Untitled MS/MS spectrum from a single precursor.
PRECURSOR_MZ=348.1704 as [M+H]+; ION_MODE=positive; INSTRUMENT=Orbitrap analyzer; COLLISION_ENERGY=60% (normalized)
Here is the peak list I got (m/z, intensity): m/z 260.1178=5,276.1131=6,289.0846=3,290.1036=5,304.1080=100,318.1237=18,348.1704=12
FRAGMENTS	318.1237 C19H16N3O2+; 304.1080 C18H14N3O2+; 289.0846 C17H11N3O2+; 276.1131 C17H14N3O+; 260.1178 C17H14N3+
NEUTRAL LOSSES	C4H8O2 (C4H8O2) to 260.1178
FORMULA	C21H21N3O2
RDBE	13
GROUPS	aniline nitrogen, benzene ring, imidazole
SMILES	CCN(CC)c1ccc2cc(-c3nc4ccccc4n3C)c(=O)oc2c1
NAME	Coumarin 30
